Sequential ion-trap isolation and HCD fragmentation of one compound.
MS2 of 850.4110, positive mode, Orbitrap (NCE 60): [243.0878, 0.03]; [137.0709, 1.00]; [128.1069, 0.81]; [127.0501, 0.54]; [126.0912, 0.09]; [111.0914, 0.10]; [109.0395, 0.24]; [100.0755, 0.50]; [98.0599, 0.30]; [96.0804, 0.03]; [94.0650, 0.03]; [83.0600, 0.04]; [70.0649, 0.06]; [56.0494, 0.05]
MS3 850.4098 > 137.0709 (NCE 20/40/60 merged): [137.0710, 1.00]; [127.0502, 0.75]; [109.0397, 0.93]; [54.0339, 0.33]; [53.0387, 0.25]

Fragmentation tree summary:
C42H52N13O7+ -(C35H43N11O6)-> C7H9N2O+
Adduct	[M+H]+
Formula	C42H51N13O7
Smiles	CCn1nc(C)cc1C(=O)Nc1nc2cc(C(N)=O)cc(OC)c2n1CC=CCn1c(NC(=O)c2cc(C)nn2CC)nc2cc(C(N)=O)cc(OCCCN3CCOCC3)c21
Name	diABZI STING agonist-1
